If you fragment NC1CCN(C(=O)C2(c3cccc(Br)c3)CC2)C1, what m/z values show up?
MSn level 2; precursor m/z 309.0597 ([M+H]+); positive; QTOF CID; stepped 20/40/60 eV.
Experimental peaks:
116.063:100.0 [C9H8+]|115.055:31.9 [C9H7+]|309.059:11.5 [C14H18BrN2O+]|194.981:7.4 [C9H8Br+]|222.976:6.1 [C10H8BrO+]|224.978:2.4 [C9H8BrNO+]
Ion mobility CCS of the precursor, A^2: 162.1
